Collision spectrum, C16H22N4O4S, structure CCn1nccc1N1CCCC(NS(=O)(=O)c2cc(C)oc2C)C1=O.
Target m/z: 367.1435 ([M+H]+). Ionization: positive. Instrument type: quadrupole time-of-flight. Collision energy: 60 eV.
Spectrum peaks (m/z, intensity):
Ion m/z, Relative, ion
94.0401, 190, C4H4N3+
96.0559, 999, C4H6N3+
110.0716, 290, C5H8N3+
111.0444, 245, 
122.0715, 183, C6H8N3+
124.0874, 717, C6H10N3+
136.0876, 659, C7H10N3+
151.0982, 393, C7H11N4+
